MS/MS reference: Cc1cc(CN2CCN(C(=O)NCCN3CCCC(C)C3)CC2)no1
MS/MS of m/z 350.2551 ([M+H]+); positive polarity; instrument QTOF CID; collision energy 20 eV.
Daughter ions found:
```
169.1341  1000
182.1293  299
251.1504  80
350.2551  521
```
Collision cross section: 187.2
